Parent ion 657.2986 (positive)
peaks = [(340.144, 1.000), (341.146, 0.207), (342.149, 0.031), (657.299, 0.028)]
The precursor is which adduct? [2M+Na]+
Candidate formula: C17H20FN3O2
MS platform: Bruker timsTOF Pro 2
Collision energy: 20 eV
CCS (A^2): 245.1
